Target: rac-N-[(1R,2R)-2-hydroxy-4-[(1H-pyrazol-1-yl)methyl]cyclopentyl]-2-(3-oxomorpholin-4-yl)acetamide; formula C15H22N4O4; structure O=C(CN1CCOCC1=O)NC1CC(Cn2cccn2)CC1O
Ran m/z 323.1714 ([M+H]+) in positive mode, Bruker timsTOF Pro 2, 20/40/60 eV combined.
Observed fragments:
strong (>30%): 142.0504 114.0554 86.0607 323.1722 305.1616
medium (5-30%): 182.1292 79.0549 147.0921 77.0394 96.0814
weak (<5%): 69.0455 255.1342 114.0922 164.1189
